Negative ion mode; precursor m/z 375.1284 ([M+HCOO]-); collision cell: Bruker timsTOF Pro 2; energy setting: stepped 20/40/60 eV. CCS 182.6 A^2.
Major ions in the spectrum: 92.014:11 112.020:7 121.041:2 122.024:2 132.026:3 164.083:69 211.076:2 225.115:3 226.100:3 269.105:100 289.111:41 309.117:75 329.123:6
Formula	C14H17F3N4O2
Rdbe	7
Groups	amide; aniline nitrogen; pyridine; pyrrolidine; trifluoromethyl
Smiles	CN(C)c1ccc(C(=O)N2CC(C(N)=O)C(C(F)(F)F)C2)cn1
